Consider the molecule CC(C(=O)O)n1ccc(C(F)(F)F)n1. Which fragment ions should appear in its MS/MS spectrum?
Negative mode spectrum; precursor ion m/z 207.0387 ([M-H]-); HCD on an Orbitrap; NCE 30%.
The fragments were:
66.0345 3
68.9953 34 CF3-
93.0454 14 C5H5N2-
103.0298 2 C6H3N2-
123.0360 3 C6H4FN2-
135.0171 4 C4H2F3N2-
143.0420 100 C6H5F2N2-
163.0483 3 C6H6F3N2-
